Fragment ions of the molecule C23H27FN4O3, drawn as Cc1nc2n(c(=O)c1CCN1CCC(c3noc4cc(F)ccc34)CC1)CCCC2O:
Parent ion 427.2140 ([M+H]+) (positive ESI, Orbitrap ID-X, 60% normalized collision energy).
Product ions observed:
m/z 207.1126=100 C11H15N2O2+, 110.0596=78, 69.0331=27 C4H5O+, 82.0647=11 C5H8N+, 179.0813=5 C9H11N2O2+, 98.0596=5, 165.0655=3 C8H9N2O2+, 68.0490=3 C4H6N+, 189.1018=2 C11H13N2O+
